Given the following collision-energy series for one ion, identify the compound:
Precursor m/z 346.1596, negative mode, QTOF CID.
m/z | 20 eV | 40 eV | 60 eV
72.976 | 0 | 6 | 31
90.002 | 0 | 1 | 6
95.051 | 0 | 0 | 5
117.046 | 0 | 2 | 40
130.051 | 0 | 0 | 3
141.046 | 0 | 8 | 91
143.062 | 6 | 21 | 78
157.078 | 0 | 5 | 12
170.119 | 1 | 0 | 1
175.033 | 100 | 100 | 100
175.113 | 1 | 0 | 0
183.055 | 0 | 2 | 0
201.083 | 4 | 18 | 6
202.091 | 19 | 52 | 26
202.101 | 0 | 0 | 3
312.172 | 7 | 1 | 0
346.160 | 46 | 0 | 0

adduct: [M-H]-
formula: C18H25N3O2S
smiles: CC(SCC(=O)NCC1(O)CCCCC1)c1nc2ccccc2[nH]1
